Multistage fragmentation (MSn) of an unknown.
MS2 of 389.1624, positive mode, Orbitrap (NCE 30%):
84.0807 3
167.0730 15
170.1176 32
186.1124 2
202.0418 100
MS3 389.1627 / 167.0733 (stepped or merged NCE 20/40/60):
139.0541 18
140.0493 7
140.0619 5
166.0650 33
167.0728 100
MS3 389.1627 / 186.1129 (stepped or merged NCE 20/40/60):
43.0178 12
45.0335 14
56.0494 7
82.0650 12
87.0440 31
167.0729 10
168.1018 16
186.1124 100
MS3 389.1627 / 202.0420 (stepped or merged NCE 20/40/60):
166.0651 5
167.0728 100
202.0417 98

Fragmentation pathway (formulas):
C21H26ClN2O3+, minus C9H17ClNO3 gives C12H9N+
C21H26ClN2O3+, minus C12H10ClN gives C9H16NO3+
C21H26ClN2O3+, minus C9H17NO3 gives C12H9ClN+
Precursor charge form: [M+H]+. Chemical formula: C21H25ClN2O3. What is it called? Bepotastine. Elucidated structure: O=C(O)CCCN1CCC(OC(c2ccc(Cl)cc2)c2ccccn2)CC1.
